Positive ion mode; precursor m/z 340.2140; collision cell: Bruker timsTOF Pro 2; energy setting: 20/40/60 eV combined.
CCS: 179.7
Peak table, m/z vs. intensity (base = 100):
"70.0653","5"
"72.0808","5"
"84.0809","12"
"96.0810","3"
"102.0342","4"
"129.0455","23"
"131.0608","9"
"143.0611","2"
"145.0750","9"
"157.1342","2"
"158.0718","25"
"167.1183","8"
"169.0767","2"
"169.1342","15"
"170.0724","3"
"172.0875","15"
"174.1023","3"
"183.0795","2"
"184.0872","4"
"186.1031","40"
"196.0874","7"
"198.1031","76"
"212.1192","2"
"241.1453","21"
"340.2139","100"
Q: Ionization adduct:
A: [M+H]+
Q: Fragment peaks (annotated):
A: 241.1453 C14H17N4+, 198.1031 C12H12N3+, 186.1031 C11H12N3+, 172.0875 C10H10N3+, 169.1342 C9H17N2O+, 158.0718 C9H8N3+, 129.0455 C8H5N2+, 84.0809 C5H10N+
Q: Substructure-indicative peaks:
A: 70.0653 = pyrrolinium (proline/pyrrolidine immonium)
Q: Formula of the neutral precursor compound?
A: C19H25N5O
Q: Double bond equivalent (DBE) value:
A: 10
Q: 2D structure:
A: O=C(CN1CCCN(c2cnc3ccccc3n2)CC1)N1CCCC1
